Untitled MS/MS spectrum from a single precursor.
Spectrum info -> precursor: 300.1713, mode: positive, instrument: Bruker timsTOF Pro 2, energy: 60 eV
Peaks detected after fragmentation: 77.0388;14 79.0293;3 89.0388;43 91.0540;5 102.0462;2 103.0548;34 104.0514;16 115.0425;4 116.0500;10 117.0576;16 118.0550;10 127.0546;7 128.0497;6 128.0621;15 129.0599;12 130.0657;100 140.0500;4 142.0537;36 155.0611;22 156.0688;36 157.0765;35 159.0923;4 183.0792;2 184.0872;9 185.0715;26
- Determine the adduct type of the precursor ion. [M+H]+
- So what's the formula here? C17H21N3O2
- Deduced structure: Cc1cc(C(=O)NC2COCC2(C)C)ccc1-n1cccn1
